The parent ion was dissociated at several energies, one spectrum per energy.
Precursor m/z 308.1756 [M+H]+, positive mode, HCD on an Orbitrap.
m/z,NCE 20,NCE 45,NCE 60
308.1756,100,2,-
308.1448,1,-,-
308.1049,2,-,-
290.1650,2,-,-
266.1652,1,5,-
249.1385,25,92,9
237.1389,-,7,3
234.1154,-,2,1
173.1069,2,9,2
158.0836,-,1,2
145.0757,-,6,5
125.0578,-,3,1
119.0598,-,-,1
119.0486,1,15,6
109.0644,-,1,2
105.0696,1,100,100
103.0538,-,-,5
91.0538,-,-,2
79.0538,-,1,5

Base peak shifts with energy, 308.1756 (C19H22N3O+) first, then 105.0696 (C8H9+) at the top of the ramp.
Annotated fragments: 249.1385 C17H17N2+; 105.0696 C8H9+
Candidate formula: C19H21N3O
Report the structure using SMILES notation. c12ccccc1nc(CCNC(C)=O)n2CCc1ccccc1
